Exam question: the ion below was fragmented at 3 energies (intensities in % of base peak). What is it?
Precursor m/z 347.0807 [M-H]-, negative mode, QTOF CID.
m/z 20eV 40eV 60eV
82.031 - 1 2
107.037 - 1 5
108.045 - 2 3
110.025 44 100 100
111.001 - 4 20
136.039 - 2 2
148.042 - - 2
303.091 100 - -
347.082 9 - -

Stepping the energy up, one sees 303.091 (C16H16ClN2O2-) lose its lead to 110.025 (C5H4NO2-).
- Dominant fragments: 303.091 C16H16ClN2O2-; 111.001 C6H4Cl-; 110.025 C5H4NO2-
- Formula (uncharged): C17H17ClN2O4
- Compound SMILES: CN1CCC(NC(=O)c2cc(C(=O)O)co2)C1c1ccc(Cl)cc1
